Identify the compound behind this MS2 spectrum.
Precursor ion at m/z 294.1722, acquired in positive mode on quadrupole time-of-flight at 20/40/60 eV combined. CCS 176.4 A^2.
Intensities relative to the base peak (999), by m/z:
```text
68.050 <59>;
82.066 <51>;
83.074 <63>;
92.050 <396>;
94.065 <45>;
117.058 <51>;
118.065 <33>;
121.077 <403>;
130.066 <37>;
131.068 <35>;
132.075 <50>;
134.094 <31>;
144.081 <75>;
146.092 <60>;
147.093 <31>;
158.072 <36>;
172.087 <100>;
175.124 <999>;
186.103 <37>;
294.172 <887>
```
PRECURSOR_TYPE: [M+H]+. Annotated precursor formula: C17H20N5+. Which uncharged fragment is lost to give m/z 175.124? C6H5N3. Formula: C17H19N5. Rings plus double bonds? 11. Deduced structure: N#Cc1cccnc1NC1CCN(Cc2ccccn2)CC1.
